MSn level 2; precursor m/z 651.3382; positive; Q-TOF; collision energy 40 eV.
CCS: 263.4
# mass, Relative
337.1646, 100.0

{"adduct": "[2M+Na]+", "neutral_mass": "314.1743", "formula": "C17H22N4O2"}
